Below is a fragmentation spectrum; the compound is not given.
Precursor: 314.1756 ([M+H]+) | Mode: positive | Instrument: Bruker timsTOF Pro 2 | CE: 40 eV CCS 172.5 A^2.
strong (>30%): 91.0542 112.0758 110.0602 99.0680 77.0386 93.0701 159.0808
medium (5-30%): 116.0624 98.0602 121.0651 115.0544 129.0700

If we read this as [M+H]+, the neutral should be 314.1756 - 1.0073 = 313.1683 Da.
Against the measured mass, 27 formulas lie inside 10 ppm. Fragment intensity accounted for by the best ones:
C12H23N7OS -0.5 ppm, 100%
C19H23NO3 +1.7 ppm, 100%
C13H24N5O2P +5.0 ppm, 100%
C12H20FN7O2 +6.6 ppm, 100%
C17H22F3NO +9.5 ppm, 100%
Fragment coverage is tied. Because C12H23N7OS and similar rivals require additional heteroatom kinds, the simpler C19H23NO3 is chosen (+1.7 ppm; RDBE 9).
Candidate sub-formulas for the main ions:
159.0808 C11H11O+, loss of C8H13NO2
116.0624 C9H8+, loss of C10H16NO3
112.0758 C6H10NO+, loss of C13H14O2
110.0602 C6H8NO+, loss of C13H16O2
99.0680 C5H9NO+, loss of C14H15O2
98.0602 C5H8NO+, loss of C14H16O2
93.0701 C7H9+, loss of C12H15NO3
91.0542 C7H7+, loss of C12H17NO3; benzyl/tropylium
77.0386 C6H5+, loss of C13H19NO3; phenyl
Fragment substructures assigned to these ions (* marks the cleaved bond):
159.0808 *CCc1ccc(OCC#C)cc1
93.0701 *Cc1ccc(*)cc1
91.0542 *Cc1ccc(*)cc1
77.0386 *c1ccc(*)cc1
Structure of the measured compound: N-{2-[4-(prop-2-yn-1-yloxy)phenyl]ethyl}-6-oxaspiro[2.5]octane-1-carboxamide, C19H23NO3, C(Cc1ccc(OCC#C)cc1)NC(=O)C1CC12CCOCC2.
Heads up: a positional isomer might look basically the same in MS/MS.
